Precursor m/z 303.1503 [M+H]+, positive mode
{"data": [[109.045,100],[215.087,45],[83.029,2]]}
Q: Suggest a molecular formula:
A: C17H19FN2O2
Q: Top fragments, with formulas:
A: 215.087 C14H12FO+; 109.045 C7H6F+
Q: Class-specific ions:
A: 109.045 = fluorobenzyl
Q: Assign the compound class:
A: Amino acids, peptides, and analogues
Q: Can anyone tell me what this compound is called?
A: Priralfinamide
Q: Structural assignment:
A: O=C(N)C(C)NCc1ccc(OCc2ccccc2F)cc1
Q: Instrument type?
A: Orbitrap ID-X
Q: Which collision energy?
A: stepped or merged NCE 15/20/60
